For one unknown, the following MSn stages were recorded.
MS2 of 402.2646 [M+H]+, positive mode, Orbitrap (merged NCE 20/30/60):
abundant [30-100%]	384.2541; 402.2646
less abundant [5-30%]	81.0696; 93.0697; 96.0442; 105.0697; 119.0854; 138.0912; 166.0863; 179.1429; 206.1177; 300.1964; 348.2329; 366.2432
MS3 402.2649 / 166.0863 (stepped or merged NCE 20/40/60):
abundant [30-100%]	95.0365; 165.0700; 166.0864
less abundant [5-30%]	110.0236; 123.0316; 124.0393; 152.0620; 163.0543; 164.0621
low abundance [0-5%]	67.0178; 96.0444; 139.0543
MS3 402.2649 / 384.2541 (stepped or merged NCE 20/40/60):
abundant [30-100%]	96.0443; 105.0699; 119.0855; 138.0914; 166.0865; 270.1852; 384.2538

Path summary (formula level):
C24H36NO4+, minus H2O gives C24H34NO3+
Question: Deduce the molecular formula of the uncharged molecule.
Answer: C24H35NO4
Question: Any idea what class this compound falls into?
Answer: Alkaloids and derivatives > Cytochalasans > Aspochalasins
Question: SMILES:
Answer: CC1=CC2C=C(C)C(C)C3C(CC(C)C)NC(=O)C23C(=O)C=CC(O)C(O)CC1
Question: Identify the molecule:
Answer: Aspochalasin D
